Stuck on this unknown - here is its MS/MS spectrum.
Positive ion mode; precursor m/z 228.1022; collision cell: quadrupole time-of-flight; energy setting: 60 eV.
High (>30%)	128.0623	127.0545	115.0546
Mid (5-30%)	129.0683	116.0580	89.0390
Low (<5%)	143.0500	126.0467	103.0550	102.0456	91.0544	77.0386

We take [M+H-CH3OH]+, so the intact neutral weighs 228.1022 + 31.0189 = 259.1211 Da.
For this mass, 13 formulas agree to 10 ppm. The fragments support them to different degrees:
C15H17NO3 +1.1 ppm, 86%
C9H18N5O2P +5.1 ppm, 86%
C8H14FN7O2 +7.1 ppm, 85%
Fragment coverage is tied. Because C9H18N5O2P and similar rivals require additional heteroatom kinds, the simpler C15H17NO3 is chosen (+1.1 ppm; RDBE 8).
Given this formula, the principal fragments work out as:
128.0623 C10H8+, loss of C4H6NO2
127.0545 C10H7+, loss of C4H7NO2
115.0546 C9H7+, loss of C5H7NO2
102.0456 C8H6+, loss of C6H8NO2
89.0390 C7H5+, loss of C7H9NO2
Conclusion: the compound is COCCN1C(=O)CC2(CCc3ccccc32)C1=O, formula C15H17NO3.
FYI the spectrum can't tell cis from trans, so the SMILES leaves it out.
